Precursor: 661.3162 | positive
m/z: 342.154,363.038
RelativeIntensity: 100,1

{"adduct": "[2M+Na]+", "neutral_mass": "319.1644", "formula": "C15H21N5O3", "fragments": "342.154 C15H21N5NaO3+", "instrument": "Bruker timsTOF Pro 2", "collision_energy": "40 eV", "ccs": "249.6"}
